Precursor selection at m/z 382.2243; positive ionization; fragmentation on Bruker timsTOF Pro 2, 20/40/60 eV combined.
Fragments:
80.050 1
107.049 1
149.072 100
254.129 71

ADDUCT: [M+H]+
NEUTRAL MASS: 381.2165
FORMULA: C21H27N5O2
SMILES: CC(=O)N1CCN(Cc2ccc(NC(=O)c3cc(C4CC4)n(C)n3)cc2)CC1
NAME: N-{4-[(4-acetylpiperazin-1-yl)methyl]phenyl}-5-cyclopropyl-1-methyl-1H-pyrazole-3-carboxamide
